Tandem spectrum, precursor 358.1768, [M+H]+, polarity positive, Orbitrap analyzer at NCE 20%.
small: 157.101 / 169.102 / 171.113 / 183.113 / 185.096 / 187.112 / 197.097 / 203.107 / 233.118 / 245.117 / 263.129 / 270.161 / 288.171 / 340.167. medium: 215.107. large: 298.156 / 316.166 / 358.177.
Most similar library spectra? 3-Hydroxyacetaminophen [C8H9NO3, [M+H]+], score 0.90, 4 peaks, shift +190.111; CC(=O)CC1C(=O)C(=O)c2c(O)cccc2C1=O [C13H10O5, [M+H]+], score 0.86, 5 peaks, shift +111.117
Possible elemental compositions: C11H25ClFN7O3 (+1.1 ppm), C19H23N3O4 (+1.9 ppm), C15H30F2NO2PS (-2.2 ppm), C18H28ClNO4 (-3.3 ppm); 26 CHNOPSFCl formulas within 5 ppm
What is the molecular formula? C19H23N3O4
State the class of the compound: Indoles and derivatives / Pyrroloindoles
Which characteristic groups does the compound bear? amide, lactam, alcohol, benzene ring, piperazine, pyrrolidine
So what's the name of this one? Protubonine A
Write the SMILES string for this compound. N1(C(C)=O)c2ccccc2C2(O)CC3C(=O)NC(CC(C)C)C(=O)N3C12
